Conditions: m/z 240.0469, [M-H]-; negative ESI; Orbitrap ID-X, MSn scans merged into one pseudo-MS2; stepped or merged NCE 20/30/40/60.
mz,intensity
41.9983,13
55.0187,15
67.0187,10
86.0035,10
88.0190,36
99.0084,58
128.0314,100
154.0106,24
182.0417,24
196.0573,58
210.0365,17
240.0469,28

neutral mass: 241.0550
neutral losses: CO2 (carbon dioxide) to 196.0573
diagnostic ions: 41.9983 = cyanate
formula: C11H9F2NO3
name: 1-(3,4-difluorophenyl)-5-oxopyrrolidine-3-carboxylic acid
smiles: O=C(O)C1CC(=O)N(c2ccc(F)c(F)c2)C1
